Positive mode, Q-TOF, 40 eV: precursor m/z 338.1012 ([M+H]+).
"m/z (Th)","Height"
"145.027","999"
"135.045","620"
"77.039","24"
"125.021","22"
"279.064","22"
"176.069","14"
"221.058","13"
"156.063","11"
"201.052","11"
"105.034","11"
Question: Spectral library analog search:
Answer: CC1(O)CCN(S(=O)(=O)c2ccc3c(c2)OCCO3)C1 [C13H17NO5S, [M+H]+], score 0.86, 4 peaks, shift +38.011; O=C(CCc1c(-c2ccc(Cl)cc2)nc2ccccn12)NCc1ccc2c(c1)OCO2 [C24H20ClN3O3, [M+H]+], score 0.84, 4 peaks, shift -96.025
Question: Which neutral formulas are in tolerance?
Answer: C7H15F4N7O2S (-1.4 ppm), C9H17Cl2N9O (+1.8 ppm), C17H14F3NO3 (+4.0 ppm), C10H17F2N7S2 (-4.7 ppm), C16H16FNO6 (-6.7 ppm); 80 CHNOPSFCl formulas within 10 ppm
Question: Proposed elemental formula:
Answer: C17H14F3NO3
Question: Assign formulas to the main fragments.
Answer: 145.027 C7H4F3+
Question: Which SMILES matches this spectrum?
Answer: CN(Cc1cc(F)c(F)c(F)c1)C(=O)Cc1ccc2c(c1)OCO2
